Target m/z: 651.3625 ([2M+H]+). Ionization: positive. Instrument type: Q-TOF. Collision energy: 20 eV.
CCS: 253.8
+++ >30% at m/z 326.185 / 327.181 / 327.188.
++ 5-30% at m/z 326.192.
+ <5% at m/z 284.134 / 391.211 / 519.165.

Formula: C19H23N3O2
Precursor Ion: C38H47N6O4+
Fragments: 326.185 C19H24N3O2+
